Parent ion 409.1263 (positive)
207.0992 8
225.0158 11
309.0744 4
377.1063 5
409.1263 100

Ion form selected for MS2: [M+Na]+. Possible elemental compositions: C10H18F4N10S (-0.5 ppm), C8H20F5N8O2P (+1.0 ppm), C17H27ClN4S2 (+1.3 ppm), C21H22O7 (+1.4 ppm); 63 CHNOPSFCl formulas within 5 ppm. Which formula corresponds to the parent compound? C21H22O7. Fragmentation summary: 309.0744 C16H14NaO5+, 225.0158 C11H6NaO4+, 207.0992 C10H16NaO3+. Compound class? Coumarins and derivatives / Furanocoumarins. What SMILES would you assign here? c1c2ccoc2c(OCC(O)C(C)(C)OC(=O)C(C)=CC)c2oc(=O)ccc12. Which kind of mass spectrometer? Orbitrap ID-X. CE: NCE 20.
